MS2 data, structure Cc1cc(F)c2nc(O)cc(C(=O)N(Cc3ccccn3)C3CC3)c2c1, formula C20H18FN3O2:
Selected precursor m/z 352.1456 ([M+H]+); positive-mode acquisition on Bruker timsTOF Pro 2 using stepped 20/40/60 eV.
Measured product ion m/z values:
#mass/charge,relative abundance,annotation
92.0504,0.06,
93.0578,0.05,C6H7N+
101.0393,0.07,
109.0768,0.03,
121.0453,0.02,
128.0501,0.09,
148.0563,1.00,C9H7FN+
176.0512,0.20,C10H7FNO+
204.0460,0.21,C11H7FNO2+
216.0821,0.06,
244.0775,0.07,C14H11FNO2+
259.0885,0.02,C14H12FN2O2+
324.1516,0.09,C19H19FN3O+
334.1360,0.16,C20H17FN3O+
352.1466,0.43,C20H19FN3O2+
CCS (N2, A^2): 185.9
